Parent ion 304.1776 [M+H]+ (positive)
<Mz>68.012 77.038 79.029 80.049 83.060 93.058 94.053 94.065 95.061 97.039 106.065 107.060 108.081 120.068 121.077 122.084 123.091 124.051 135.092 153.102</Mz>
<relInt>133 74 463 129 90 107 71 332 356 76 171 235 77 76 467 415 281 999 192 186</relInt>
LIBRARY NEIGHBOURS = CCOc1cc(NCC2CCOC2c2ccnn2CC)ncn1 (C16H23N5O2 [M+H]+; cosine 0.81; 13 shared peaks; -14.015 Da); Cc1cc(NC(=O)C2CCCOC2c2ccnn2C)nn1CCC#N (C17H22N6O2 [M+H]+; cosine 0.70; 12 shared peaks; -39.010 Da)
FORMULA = C15H21N5O2
GROUPS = pyrazole; pyrimidine
SMILES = CCOc1cc(NCC2CCOC2c2ccnn2C)ncn1
NAME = 6-ethoxy-N-{[(2R,3S)-2-(1-methyl-1H-pyrazol-5-yl)oxolan-3-yl]methyl}pyrimidin-4-amine
INSTRUMENT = Bruker timsTOF Pro 2
COLLISION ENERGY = 60 eV
CCS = 169.1
